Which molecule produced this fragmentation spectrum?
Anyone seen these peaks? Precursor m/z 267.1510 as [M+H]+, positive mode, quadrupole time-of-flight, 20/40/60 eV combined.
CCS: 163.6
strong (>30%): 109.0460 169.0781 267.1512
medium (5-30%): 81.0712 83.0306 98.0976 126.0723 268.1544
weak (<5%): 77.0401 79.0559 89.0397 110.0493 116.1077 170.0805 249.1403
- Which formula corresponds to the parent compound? C14H19FN2O2
- Deduced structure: O=C(NCc1cccc(F)c1)NC1CCC(O)CC1
